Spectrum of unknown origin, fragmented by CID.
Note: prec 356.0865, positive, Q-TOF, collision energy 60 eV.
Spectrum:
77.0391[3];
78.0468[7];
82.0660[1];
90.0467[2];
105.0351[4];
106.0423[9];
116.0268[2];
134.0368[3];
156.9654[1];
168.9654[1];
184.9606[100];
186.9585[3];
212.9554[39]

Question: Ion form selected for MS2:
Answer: [M+H]+
Question: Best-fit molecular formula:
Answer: C16H22BrNO3
Question: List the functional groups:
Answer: carboxylic acid, alcohol, tertiary amine, benzene ring, pyrrolidine, aryl bromide
Question: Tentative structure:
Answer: CCCC1(CO)CCN(Cc2ccc(C(=O)O)cc2Br)C1
